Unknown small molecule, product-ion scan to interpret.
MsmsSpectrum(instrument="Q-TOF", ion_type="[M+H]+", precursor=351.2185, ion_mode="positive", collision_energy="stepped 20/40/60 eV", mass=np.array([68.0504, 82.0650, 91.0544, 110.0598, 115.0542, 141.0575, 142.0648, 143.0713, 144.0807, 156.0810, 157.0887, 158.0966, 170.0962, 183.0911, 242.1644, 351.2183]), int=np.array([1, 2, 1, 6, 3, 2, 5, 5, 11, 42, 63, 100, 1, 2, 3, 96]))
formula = C21H26N4O
smiles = Cc1ccc2cc(CN3CCN(Cc4c(C)noc4C)CC3)ccc2n1
name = 6-({4-[(3,5-dimethyl-1,2-oxazol-4-yl)methyl]piperazin-1-yl}methyl)-2-methylquinoline
